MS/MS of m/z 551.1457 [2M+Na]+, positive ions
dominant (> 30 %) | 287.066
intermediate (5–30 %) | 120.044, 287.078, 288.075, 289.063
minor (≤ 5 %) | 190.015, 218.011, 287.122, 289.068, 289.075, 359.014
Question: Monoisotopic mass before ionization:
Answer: 264.0778
Question: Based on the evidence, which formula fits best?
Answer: C12H13ClN4O
Question: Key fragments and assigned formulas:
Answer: 218.011 C10H5ClN3O+
Question: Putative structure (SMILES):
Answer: O=C(Nc1n[nH]c2c(Cl)cccc12)C1CCCN1
Question: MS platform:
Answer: Bruker timsTOF Pro 2
Question: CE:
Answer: 60 eV
Question: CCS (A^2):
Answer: 233.2
